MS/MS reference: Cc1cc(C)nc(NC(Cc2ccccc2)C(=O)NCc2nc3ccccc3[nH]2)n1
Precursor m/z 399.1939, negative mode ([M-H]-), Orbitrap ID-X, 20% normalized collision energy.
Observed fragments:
m/e:
399.192, 276.113, 252.113, 146.072, 122.072
height:
100, 97, 12, 22, 8
assignment:
C23H23N6O-, C17H14N3O-, C15H14N3O-, C8H8N3-, C6H8N3-
